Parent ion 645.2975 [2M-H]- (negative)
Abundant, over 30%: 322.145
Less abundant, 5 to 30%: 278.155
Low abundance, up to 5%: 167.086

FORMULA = C20H21NO3
SMILES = O=C(O)C1CCCN(C(=O)C2CC2c2ccc3ccccc3c2)C1
INSTRUMENT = Bruker timsTOF Pro 2
COLLISION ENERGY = stepped 20/40/60 eV
CCS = 246.0
